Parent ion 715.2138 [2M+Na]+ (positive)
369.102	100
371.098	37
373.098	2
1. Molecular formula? C15H23ClN2O3S
2. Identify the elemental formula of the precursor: C30H46Cl2N4NaO6S2+
3. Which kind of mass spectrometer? Bruker timsTOF Pro 2
4. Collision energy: 20 eV
5. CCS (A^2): 256.1
